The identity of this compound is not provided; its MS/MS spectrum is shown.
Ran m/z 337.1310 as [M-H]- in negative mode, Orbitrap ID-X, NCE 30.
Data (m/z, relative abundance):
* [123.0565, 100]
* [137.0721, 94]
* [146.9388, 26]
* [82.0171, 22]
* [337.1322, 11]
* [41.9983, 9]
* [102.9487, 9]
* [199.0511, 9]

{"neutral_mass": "338.1379", "precursor_ion": "C18H17N4O3-", "fragments": "137.0721 C7H9N2O-, 123.0565 C6H7N2O-, 41.9983 CNO-", "diagnostic_ions": "41.9983 = cyanate", "formula": "C18H18N4O3", "rdbe": "12", "groups": "amide; pyridine; furan; pyrimidine", "smiles": "Cc1ncn(CC(=O)NCc2cncc(-c3ccco3)c2)c(=O)c1C"}
